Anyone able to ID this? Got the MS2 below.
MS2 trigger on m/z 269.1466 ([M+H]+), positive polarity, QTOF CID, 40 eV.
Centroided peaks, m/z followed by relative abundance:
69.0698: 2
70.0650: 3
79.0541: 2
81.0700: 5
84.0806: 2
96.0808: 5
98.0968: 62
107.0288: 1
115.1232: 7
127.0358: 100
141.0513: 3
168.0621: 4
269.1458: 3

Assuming [M+H]+, subtracting the adduct gives 269.1466 - 1.0073 = 268.1393 Da for the neutral.
A 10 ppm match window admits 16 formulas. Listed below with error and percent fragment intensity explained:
C9H24N4OS2 +0.6 ppm, 94%
C14H18F2N2O +2.3 ppm, 99%
C7H15F3N8 +8.0 ppm, 49%
C9H21FN4O2S +8.9 ppm, 46%
Of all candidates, C14H18F2N2O explains the product ions best (+2.3 ppm, RDBE 6).
Which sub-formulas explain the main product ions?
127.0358 C7H5F2+, loss of C7H14N2O
115.1232 C6H15N2+, loss of C8H4F2O
98.0968 C6H12N+, loss of C8H7F2NO
96.0808 C6H10N+, loss of C8H9F2NO
81.0700 C6H9+, loss of C8H10F2N2O
Observed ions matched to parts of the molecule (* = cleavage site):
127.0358 *Cc1ccc(F)c(F)c1
115.1232 *NCC1CCCNC1
98.0968 *CC1CCCNC1
96.0808 *CC1CCCNC1
Pretty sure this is O=C(Cc1ccc(F)c(F)c1)NCC1CCCNC1 - formula checks out as C14H18F2N2O.
